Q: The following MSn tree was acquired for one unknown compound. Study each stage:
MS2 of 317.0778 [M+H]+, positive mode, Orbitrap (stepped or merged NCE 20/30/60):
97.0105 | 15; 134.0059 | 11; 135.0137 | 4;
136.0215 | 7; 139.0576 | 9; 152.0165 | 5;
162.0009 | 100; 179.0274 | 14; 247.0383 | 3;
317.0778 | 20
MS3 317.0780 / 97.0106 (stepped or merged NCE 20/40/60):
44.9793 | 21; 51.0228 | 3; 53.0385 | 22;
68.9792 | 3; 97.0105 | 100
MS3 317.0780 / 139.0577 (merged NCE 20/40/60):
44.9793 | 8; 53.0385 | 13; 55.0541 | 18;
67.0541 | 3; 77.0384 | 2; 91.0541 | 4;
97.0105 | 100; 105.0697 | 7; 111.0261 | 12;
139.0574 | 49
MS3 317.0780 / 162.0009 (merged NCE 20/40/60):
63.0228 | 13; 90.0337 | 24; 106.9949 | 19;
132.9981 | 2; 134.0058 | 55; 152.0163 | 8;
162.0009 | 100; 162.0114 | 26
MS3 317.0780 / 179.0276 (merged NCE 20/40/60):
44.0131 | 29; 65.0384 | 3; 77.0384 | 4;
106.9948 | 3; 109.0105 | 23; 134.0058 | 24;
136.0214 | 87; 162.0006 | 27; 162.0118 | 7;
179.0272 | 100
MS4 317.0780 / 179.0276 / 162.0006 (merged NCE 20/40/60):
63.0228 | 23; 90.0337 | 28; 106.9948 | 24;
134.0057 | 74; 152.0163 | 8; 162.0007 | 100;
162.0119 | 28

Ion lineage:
C16H17N2OS2+, minus C8H6N2OS gives C8H11S+
C16H17N2OS2+, minus C8H13NS gives C8H4NOS+
C16H17N2OS2+, minus C8H10S gives C8H7N2OS+, minus H3N gives C8H4NOS+
What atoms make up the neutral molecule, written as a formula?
C16H16N2OS2
Translate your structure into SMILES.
CC(C)(CNC(=O)c1ccc2ncsc2c1)c1ccsc1
